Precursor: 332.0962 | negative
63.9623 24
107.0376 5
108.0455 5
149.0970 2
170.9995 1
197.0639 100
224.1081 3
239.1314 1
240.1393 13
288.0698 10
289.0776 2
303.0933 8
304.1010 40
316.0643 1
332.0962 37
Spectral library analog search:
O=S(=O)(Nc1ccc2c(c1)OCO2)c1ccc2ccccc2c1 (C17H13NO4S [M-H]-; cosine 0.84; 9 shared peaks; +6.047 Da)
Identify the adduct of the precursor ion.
[M-H]-
Mass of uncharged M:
333.1035
Give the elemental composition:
C17H19NO4S
Fragment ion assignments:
304.1010 C16H18NO3S-, 303.0933 C16H17NO3S-, 288.0698 C15H14NO3S-, 197.0639 C10H13O2S-, 63.9623 O2S-
Neutral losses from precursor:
CO (carbon monoxide) to 304.1010
Proposed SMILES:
CC(C)(C)c1ccc(S(=O)(=O)Nc2ccc3c(c2)OCO3)cc1
Instrument:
Orbitrap ID-X, MSn scans merged into one pseudo-MS2
Which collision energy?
NCE 20/40/45/60 merged
